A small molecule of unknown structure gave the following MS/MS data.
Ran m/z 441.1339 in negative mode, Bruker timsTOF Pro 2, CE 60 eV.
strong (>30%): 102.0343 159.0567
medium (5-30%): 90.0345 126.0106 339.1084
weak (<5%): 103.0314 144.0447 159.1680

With [M+HCOO]- as the ion type, we get M = 441.1339 - 44.9982 = 396.1357.
Mass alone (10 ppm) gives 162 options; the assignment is C21H21ClN4O2, error +1.0 ppm, RDBE 13.
Annotated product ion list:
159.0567 C9H7N2O-, loss of C13H15ClN2O3
144.0447 C9H6NO-, loss of C13H16ClN3O3
126.0106 C6H5ClN-, loss of C16H17N3O4
102.0343 C7H4N-, loss of C15H18ClN3O4
90.0345 C6H4N-, loss of C16H18ClN3O4
Structural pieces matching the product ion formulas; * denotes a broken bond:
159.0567 *c1cccc(-c2nnc(C)o2)c1
126.0106 *N(*)c1ccccc1Cl
What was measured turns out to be n1nc(-c2cccc(C(=O)NC3CCCN(c4ccccc4Cl)C3)c2)oc1C, i.e. C21H21ClN4O2.
